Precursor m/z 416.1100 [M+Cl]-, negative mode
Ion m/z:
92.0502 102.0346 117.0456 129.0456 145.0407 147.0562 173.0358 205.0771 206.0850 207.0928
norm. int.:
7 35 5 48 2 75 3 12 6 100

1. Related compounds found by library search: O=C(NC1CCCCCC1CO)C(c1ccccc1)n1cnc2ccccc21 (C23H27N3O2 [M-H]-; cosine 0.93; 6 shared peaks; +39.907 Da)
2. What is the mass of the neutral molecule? 381.1401
3. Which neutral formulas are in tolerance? C15H29ClN3O2PS (-0.2 ppm), C11H20FN7O7 (-0.6 ppm), C20H17F2N5O (+1.3 ppm), C13H25FN5O3PS (+1.6 ppm); 52 CHNOPSFCl formulas within 5 ppm
4. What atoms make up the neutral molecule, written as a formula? C20H17F2N5O
5. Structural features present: amide, benzene ring, imidazole, pyrazole
6. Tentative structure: Cn1ncc(NC(=O)C(c2ccccc2)n2cnc3ccccc32)c1C(F)F
7. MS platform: Orbitrap ID-X
8. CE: NCE 60%
